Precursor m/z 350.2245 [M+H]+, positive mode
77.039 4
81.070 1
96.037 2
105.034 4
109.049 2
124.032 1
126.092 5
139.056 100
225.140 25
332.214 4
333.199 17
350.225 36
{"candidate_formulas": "C21H32ClNO (-0.1 ppm), C19H28FN3O2 (+1.9 ppm), C22H27N3O (+5.2 ppm), C15H24FN9 (+9.6 ppm); 23 CHNOPSFCl formulas within 10 ppm", "formula": "C19H28FN3O2", "precursor_ion": "C19H29FN3O2+", "smiles": "c1c(CN2CCN(C(=O)C3CCCC(N)C3)CC2)ccc(OC)c1F", "name": "3-{4-[(3-fluoro-4-methoxyphenyl)methyl]piperazine-1-carbonyl}cyclohexan-1-amine", "instrument": "Bruker timsTOF Pro 2", "collision_energy": "stepped 20/40/60 eV", "ccs": "195.1"}
